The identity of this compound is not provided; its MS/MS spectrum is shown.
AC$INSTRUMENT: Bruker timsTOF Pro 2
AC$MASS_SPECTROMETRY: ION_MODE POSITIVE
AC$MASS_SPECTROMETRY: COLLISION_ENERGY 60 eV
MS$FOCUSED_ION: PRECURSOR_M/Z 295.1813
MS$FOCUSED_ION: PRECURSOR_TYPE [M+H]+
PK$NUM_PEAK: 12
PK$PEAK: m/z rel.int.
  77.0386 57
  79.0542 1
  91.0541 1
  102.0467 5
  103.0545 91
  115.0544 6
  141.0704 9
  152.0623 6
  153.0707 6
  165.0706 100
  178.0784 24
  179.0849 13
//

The [M+H]+ assignment implies a neutral mass of 295.1813 - 1.0073 = 294.1740 Da.
Formula: C19H22N2O, +2.8 ppm, RDBE 10 (one of 14 candidates at 10 ppm).
Assign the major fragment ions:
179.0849 C14H11+, loss of C5H12N2O
178.0784 C14H10+, loss of C5H13N2O
103.0545 C8H7+, loss of C11H16N2O
102.0467 C8H6+, loss of C11H17N2O
77.0386 C6H5+, loss of C13H18N2O; phenyl
Fragmentation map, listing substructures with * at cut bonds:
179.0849 *C(Cc1ccccc1)c1ccccc1
Annotated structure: 3-(cyclopropylmethyl)-1-(1,2-diphenylethyl)urea (C19H22N2O), O=C(NCC1CC1)NC(Cc1ccccc1)c1ccccc1
Heads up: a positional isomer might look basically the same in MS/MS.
